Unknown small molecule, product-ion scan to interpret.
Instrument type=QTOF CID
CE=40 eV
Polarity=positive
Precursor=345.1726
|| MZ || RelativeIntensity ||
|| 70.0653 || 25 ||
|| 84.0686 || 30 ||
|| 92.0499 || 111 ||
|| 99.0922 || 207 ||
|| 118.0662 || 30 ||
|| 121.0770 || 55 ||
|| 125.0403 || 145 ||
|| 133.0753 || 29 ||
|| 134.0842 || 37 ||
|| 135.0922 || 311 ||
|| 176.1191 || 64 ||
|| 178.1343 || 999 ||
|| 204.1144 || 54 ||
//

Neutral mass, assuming [M+H]+: 345.1726 - 1.0073 = 344.1653 Da.
55 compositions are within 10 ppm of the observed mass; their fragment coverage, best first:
C19H25N2O2P -0.1 ppm, 100%
C18H21FN4O2 +1.4 ppm, 100%
C21H20N4O +4.7 ppm, 100%
C21H20N4O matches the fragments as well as C18H21FN4O2; still, the formula is C18H21FN4O2 (+1.4 ppm, RDBE 10).
Peak-by-peak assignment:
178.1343 C10H16N3+, loss of C8H6FNO2
135.0922 C8H11N2+, loss of C10H11FN2O2
125.0403 C7H6FO+, loss of C11H16N4O
99.0922 C5H11N2+, loss of C13H11FN2O2
92.0499 C6H6N+, loss of C12H16FN3O2
Result: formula C18H21FN4O2, SMILES O=C(NCc1ccc(O)c(F)c1)N1CCN(Cc2ccccn2)CC1
